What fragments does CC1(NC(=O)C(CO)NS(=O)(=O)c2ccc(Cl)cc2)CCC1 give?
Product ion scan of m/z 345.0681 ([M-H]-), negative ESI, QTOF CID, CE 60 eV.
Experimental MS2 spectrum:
ABUNDANT (>30%): 111.001 | LESS ABUNDANT (5-30%): 174.963,126.996
